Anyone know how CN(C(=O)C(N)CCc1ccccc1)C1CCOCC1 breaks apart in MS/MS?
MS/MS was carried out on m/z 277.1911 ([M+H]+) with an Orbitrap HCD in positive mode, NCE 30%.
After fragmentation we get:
(85.065, 22),
(91.054, 318),
(116.107, 790),
(117.070, 392),
(134.096, 999)
